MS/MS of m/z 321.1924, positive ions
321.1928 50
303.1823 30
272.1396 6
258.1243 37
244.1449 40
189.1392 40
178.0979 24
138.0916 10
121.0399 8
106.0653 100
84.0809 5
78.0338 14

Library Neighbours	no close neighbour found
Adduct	[M+H]+
Formula	C16H24N4O3
Precursor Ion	C16H25N4O3+
Fragments	303.1823 C16H23N4O2+; 258.1243 C14H16N3O2+; 244.1449 C14H18N3O+; 178.0979 C9H12N3O+; 138.0916 C8H12NO+; 121.0399 C6H5N2O+; 106.0653 C7H8N+; 78.0338 C5H4N+
Neutral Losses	H2O (water) to 303.1823
Diagnostic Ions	84.0809 = tetrahydropyridinium (piperidine type)
Smiles	N1(c2ccc(C(=O)NCC)cn2)CCCC(O)(CC(=O)NC)C1
Instrument	Bruker timsTOF Pro 2
Collision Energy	20/40/60 eV combined
Ccs	179.3
